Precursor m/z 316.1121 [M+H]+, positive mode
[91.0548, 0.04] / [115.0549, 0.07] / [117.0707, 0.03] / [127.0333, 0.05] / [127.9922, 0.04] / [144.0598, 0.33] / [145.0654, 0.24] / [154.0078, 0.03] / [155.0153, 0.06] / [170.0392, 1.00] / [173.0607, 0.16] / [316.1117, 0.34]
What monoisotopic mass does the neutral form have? 315.1041. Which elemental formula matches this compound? C16H17N3O2S. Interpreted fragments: 173.0607 C11H9O2+, 170.0392 C6H8N3OS+, 145.0654 C10H9O+, 144.0598 C5H10N3S+, 127.9922 C3H2N3OS+, 127.0333 C5H7N2S+, 115.0549 C9H7+, 91.0548 C7H7+. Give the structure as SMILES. Cc1ccc2occ(CC(=O)Nc3nnc(C(C)C)s3)c2c1. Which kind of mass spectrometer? Bruker timsTOF Pro 2. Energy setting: stepped 20/40/60 eV. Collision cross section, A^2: 176.9.
